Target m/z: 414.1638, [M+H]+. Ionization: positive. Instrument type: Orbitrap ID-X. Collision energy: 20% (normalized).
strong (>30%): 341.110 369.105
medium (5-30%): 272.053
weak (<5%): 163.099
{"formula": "C19H22F3N3O4", "fragments": "369.105 C17H16F3N2O4+; 341.110 C16H16F3N2O3+", "neutral_losses": "C2H7N (dimethylamine or ethylamine) to 369.105", "smiles": "COCCN(CC(=O)N(C)C)C(=O)c1nc(-c2cccc(C(F)(F)F)c2)oc1C"}
